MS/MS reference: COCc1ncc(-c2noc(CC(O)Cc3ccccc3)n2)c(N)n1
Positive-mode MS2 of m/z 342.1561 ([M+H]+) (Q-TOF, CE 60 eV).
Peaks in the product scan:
| m/z | rel. int. | ion |
|---|---|---|
| 77.039 | 23 | C6H5+ |
| 91.054 | 43 | C7H7+ |
| 94.040 | 20 | C4H4N3+ |
| 103.054 | 100 | C8H7+ |
| 106.041 | 36 | C5H4N3+ |
| 107.048 | 14 |  |
| 115.054 | 42 | C9H7+ |
| 117.070 | 67 | C9H9+ |
| 119.048 | 16 | C8H7O+ |
| 121.051 | 55 |  |
| 127.055 | 15 |  |
| 133.052 | 34 |  |
| 148.062 | 39 | C6H6N5+ |
| 149.070 | 27 |  |
| 165.078 | 26 | C7H9N4O+ |
| 175.050 | 17 |  |
